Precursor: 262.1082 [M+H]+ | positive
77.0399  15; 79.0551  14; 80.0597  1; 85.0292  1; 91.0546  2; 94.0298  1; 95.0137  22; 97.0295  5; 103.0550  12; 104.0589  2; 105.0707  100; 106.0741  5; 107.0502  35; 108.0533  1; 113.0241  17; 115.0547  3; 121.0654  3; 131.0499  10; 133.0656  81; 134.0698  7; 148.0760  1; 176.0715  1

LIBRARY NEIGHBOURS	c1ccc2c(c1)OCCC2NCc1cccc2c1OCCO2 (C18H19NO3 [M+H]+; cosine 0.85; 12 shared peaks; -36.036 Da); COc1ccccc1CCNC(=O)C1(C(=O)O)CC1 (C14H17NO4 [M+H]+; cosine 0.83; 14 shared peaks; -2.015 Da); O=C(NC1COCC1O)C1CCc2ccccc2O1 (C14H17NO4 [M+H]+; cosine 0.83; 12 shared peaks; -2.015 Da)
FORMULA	C14H15NO4
SMILES	O=C(O)C1(C(=O)NC2COc3ccccc3C2)CC1
INSTRUMENT	Bruker timsTOF Pro 2
COLLISION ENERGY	40 eV
CCS	157.2
